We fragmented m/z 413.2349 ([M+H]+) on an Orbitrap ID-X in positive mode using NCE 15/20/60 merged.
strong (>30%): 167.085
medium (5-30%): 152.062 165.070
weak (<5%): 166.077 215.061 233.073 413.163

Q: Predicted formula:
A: C26H28N4O
Q: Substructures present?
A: amide, tertiary amine, benzene ring, piperazine, pyrimidine
Q: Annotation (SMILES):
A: C(=O)(c1cc(C)nc(C2CC2)n1)N1CCN(C(c2ccccc2)c2ccccc2)CC1
